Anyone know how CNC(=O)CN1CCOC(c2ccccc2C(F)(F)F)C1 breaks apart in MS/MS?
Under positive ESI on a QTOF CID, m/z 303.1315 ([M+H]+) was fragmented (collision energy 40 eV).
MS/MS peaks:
72.045 <77>(C3H6NO+) 128.050 <69> 131.073 <64>(C9H9N+) 133.045 <111>(C9H6F+) 148.056 <286> 153.051 <122>(C9H7F2+) 159.042 <131>(C8H6F3+) 166.047 <73> 168.062 <86>(C9H8F2N+) 171.042 <74>(C9H6F3+) 174.092 <125> 180.062 <208>(C10H8F2N+) 185.056 <93>(C10H8F3+) 194.078 <86>(C11H10F2N+) 198.053 <289>(C10H7F3N+) 199.060 <160>(C10H8F3N+) 200.069 <363>(C10H9F3N+) 214.084 <890>(C11H11F3N+) 226.084 <85>(C12H11F3N+) 244.095 <1000>(C12H13F3NO+)
Collision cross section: 163.6
